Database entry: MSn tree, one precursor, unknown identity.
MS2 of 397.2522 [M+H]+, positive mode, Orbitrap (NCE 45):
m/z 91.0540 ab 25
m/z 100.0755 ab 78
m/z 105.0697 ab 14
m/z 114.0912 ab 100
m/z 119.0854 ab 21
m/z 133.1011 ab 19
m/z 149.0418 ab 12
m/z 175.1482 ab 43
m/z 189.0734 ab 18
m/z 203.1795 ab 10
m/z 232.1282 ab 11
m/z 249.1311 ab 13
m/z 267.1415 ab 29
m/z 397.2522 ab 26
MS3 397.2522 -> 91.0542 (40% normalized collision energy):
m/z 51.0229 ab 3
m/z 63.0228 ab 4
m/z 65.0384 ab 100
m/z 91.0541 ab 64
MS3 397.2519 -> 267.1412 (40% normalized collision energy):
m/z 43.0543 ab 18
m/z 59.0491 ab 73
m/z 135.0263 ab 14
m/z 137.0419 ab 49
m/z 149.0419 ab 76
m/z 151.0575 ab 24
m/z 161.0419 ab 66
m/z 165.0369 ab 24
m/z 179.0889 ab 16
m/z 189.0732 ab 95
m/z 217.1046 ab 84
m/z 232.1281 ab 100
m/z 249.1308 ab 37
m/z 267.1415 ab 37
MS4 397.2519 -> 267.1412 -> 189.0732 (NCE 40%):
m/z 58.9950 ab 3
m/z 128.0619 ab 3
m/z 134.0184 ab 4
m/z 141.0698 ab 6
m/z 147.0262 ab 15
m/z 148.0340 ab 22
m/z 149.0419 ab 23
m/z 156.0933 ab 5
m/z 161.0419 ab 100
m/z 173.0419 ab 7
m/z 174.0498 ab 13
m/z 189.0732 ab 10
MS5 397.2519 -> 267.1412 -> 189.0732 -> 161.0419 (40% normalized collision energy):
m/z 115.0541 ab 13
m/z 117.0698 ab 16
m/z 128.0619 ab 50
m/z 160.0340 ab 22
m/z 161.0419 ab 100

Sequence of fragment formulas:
C21H37N2O3S+ -(C6H14N2O)-> C15H23O2S+ -(C3H10O2)-> C12H13S+ -(C2H4)-> C10H9S+
Neutral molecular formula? C21H36N2O3S. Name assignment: 2,4,6-triisopropyl-N-[2-(4-morpholinyl)ethyl]benzenesulfonamide. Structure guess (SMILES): CC(C)c1cc(C(C)C)c(S(=O)(=O)NCCN2CCOCC2)c(C(C)C)c1.
